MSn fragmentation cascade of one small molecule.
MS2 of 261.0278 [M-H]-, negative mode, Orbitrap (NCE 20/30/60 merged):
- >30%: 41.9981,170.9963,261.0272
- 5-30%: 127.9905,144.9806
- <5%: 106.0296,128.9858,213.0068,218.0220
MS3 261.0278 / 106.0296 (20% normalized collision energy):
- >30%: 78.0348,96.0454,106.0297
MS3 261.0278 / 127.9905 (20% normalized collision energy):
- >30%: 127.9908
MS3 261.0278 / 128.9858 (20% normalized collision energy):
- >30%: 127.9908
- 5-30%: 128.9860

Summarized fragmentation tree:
C9H10ClN2O5-, minus C5H8O4 gives C4H2ClN2O-
Predicted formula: C9H11ClN2O5
Library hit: 5-Chloro-2'-deoxyuridine
Structure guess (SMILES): O=c1[nH]c(=O)n(C2CC(O)C(CO)O2)cc1Cl
